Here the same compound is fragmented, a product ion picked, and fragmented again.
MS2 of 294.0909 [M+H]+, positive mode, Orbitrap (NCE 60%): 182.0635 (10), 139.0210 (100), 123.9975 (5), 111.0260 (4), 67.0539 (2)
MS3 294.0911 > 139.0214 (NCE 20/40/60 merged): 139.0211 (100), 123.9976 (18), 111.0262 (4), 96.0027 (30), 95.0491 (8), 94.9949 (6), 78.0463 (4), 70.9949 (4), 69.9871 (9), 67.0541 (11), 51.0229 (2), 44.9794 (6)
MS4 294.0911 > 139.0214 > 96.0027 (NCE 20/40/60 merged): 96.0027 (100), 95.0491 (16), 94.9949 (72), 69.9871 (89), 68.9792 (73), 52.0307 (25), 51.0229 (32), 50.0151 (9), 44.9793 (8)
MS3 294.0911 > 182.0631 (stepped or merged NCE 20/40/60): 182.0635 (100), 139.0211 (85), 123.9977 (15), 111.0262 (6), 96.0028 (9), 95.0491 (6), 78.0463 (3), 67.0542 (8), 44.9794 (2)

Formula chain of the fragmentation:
C13H16N3O3S+ -(C6H9N3O2)-> C7H7OS+ -(C2H3O)-> C5H4S+
C13H16N3O3S+ -(C4H4N2O2)-> C9H12NOS+
{"formula": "C13H15N3O3S", "smiles": "s1c(CC)ccc1C(=O)NCCn1cnc(C(=O)O)c1"}
